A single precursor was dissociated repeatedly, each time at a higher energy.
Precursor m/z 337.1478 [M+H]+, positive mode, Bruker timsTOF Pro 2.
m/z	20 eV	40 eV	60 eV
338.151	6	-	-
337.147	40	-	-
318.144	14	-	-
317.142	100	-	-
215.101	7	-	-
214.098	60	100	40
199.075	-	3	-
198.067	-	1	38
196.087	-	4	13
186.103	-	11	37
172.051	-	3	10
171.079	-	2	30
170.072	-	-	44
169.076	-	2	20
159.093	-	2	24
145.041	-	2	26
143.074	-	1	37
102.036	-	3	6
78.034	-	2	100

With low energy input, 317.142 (C16H18FN4O2+) is the prominent product ion; with high energy input, 78.034 (C5H4N+) is.
1. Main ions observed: 317.142 C16H18FN4O2+; 198.067 C11H8N3O+; 196.087 C12H10N3+; 169.076 C11H9N2+; 78.034 C5H4N+
2. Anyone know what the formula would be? C16H18F2N4O2
3. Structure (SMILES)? CC(C)c1c(C(=O)N2CCOC(F)(F)C2)cnn1-c1ccccn1
